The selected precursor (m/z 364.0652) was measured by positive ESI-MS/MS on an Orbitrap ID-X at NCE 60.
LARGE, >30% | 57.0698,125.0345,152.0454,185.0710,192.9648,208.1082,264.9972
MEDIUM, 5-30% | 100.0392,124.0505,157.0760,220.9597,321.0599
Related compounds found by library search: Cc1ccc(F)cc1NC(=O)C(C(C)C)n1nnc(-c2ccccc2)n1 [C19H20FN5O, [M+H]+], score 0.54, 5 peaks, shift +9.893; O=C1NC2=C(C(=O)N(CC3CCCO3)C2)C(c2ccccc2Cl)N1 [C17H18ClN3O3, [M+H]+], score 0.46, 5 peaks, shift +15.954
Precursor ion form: [M+H]+
Molecular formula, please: C16H18BrN3O2
Inferred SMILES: CC(C)CN1CC2=C(C1=O)C(c1ccc(Br)cc1)NC(=O)N2
